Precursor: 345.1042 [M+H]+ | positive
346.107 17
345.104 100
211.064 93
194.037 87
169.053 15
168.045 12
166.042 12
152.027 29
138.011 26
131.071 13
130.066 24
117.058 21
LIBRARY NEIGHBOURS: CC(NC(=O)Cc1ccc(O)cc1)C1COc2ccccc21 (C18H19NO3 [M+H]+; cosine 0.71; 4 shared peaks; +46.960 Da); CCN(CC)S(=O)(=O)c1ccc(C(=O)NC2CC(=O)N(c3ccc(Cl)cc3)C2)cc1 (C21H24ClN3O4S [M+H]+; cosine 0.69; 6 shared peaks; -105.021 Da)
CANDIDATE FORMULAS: C15H21ClN2O3S (+2.3 ppm), C12H20Cl2F2N4O (-3.8 ppm), C11H20O12 (+4.2 ppm), C10H15F3N4O6 (+7.4 ppm); 95 CHNOPSFCl formulas within 10 ppm
FORMULA: C15H21ClN2O3S
FRAGMENTS: 211.064 C10H12ClN2O+, 194.037 C10H9ClNO+, 152.027 C8H7ClN+, 138.011 C7H5ClN+, 130.066 C9H8N+
SMILES: CC(C)(C)CS(=O)(=O)NC1CC(=O)N(c2ccccc2Cl)C1
INSTRUMENT: Bruker timsTOF Pro 2
COLLISION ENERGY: stepped 20/40/60 eV
CCS: 177.1
